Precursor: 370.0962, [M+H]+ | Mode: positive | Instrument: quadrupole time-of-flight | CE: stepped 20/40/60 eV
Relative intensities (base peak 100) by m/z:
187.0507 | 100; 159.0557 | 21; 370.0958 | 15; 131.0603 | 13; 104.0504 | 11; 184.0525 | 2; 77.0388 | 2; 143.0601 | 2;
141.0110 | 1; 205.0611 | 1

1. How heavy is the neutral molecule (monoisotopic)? 369.0880
2. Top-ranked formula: C19H16ClN3O3
3. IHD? 13
4. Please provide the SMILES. Cc1ccc2c(O)c(C(=O)N3CC(Oc4ccccc4Cl)C3)cnc2n1
